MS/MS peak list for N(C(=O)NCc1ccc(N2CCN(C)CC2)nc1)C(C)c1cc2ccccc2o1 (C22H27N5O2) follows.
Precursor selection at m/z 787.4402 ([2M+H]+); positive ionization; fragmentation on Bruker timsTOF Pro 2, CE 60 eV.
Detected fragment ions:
190.134 [100] = C11H16N3+,
337.166 [43] = C19H21N4O2+,
394.224 [43] = C22H28N5O2+,
178.134 [23] = C10H16N3+,
176.083 [17] = C9H10N3O+,
233.141 [6] = C12H17N4O+,
121.076 [5] = C7H9N2+
Ion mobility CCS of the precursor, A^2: 271.1
